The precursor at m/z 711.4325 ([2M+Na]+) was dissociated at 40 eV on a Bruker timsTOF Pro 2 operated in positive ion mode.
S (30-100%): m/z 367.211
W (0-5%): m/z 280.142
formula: C19H28N4O2
smiles: CCn1nc(CN2CCCC(O)(CC(=O)N(C)C)C2)c2ccccc21
